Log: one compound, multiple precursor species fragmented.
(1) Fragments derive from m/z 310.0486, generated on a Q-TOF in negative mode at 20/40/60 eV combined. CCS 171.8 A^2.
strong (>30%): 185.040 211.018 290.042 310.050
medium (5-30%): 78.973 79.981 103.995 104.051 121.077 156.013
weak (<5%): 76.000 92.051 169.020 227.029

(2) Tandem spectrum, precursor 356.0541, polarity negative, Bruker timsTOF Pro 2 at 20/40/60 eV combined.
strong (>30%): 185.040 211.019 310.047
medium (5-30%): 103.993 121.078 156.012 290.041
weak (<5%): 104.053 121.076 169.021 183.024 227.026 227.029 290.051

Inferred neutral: 311.0559 from 310.0486 as [M-H]-; 311.0559 from 356.0541 as [M+HCOO]-
formula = C10H12F3N3O3S
fragments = from the [M-H]- precursor, 290.042 C10H10F2N3O3S-; 211.018 C8H7N2O3S-; 156.013 C6H6NO2S-; 104.051 C7H6N-; 79.981 H2NO2S-
smiles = NS(=O)(=O)c1ccc(CNC(=O)NCC(F)(F)F)cc1
